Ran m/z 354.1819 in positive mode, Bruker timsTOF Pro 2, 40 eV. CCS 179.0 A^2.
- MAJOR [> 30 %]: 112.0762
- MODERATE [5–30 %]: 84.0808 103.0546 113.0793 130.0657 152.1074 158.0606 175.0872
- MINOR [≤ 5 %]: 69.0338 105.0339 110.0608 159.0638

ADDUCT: [M+H]+
NEUTRAL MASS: 353.1739
PRECURSOR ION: C20H24N3O3+
FRAGMENTS: 175.0872 C10H11N2O+, 158.0606 C10H8NO+, 152.1074 C9H14NO+, 130.0657 C9H8N+, 112.0762 C6H10NO+, 105.0339 C7H5O+, 84.0808 C5H10N+, 69.0338 C4H5O+
FORMULA: C20H23N3O3
RDBE: 11
SMILES: O=C(NCc1coc(-c2ccccc2)n1)C1CCN(C(=O)C2CC2)CC1
